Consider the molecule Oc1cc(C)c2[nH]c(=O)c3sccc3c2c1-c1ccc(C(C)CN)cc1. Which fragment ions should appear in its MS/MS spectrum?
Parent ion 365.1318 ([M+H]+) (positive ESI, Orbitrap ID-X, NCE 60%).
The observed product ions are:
mz = [202.032, 230.027, 272.107, 274.070, 276.048, 277.056, 286.087, 288.049, 290.064, 300.102, 302.064, 304.043, 305.051, 306.059, 307.067, 315.072, 315.126, 318.059, 320.074, 334.090]
intensity = [86, 38, 27, 31, 40, 53, 55, 31, 31, 27, 54, 54, 100, 51, 29, 34, 45, 42, 94, 59]
